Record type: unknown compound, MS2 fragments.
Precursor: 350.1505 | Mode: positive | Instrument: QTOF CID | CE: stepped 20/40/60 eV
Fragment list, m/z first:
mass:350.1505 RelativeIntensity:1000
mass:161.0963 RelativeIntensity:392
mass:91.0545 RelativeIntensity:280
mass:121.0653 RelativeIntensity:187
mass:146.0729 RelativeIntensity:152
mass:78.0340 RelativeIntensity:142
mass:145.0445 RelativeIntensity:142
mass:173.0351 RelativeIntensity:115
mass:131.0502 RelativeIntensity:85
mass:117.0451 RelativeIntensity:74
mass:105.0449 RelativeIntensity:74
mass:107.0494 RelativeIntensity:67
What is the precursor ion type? [M+H]+
Formula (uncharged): C20H19N3O3
Groups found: amide; methoxy; benzene ring; pyridine; pyrrolidine
Identify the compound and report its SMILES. COc1ccccc1C1CCN(C(=O)c2cc(-c3ccccn3)no2)C1
